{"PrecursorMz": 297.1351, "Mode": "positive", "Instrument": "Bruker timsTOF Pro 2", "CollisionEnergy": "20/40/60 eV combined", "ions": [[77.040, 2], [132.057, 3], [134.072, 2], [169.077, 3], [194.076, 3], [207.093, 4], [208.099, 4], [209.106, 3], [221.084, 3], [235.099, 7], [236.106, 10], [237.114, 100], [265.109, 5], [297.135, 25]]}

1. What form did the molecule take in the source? [M+H]+
2. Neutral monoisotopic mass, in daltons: 296.1273
3. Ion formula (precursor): C16H17N4O2+
4. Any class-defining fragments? 77.040 = phenyl
5. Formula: C16H16N4O2
6. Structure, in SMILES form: COC(C(=O)Nc1cnc2[nH]nc(C)c2c1)c1ccccc1
